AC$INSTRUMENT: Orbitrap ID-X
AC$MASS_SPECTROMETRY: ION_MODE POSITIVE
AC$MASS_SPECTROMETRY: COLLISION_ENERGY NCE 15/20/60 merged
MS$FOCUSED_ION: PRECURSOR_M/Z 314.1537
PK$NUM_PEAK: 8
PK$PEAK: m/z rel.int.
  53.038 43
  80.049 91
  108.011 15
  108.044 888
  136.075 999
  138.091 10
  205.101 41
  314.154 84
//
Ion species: [M+H]+
Give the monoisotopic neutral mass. 313.1460
m/z 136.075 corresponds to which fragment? C8H10NO+
Determine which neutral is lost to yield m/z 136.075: C6H14N2O2S
MolecularFormula: C14H23N3O3S
What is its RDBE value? 5
Proposed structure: CCOc1ccc(CN2CCN(S(=O)(=O)CC)CC2)cn1
Molecule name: 1-(ETHANESULFONYL)-4-[(6-ETHOXYPYRIDIN-3-YL)METHYL]PIPERAZINE
